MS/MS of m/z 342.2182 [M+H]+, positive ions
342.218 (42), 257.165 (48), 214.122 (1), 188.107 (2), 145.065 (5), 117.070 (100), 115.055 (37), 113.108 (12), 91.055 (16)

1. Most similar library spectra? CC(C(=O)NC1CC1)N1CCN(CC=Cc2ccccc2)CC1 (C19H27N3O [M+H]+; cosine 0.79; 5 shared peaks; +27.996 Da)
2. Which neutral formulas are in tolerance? C20H27N3O2 (+1.7 ppm), C14H29F2N3O4 (-5.0 ppm), C16H33ClFNO3 (-7.0 ppm), C13H32N3O5P (+8.7 ppm); 28 CHNOPSFCl formulas within 10 ppm
3. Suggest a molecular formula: C20H27N3O2
4. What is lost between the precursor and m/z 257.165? C4H7NO
5. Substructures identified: amide; tertiary amine; benzene ring; piperazine
6. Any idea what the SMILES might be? CC(C(=O)NC1CC1)N1CCN(C(=O)C2(c3ccccc3)CC2)CC1
7. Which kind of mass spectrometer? Bruker timsTOF Pro 2
8. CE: 20/40/60 eV combined
9. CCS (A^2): 187.4
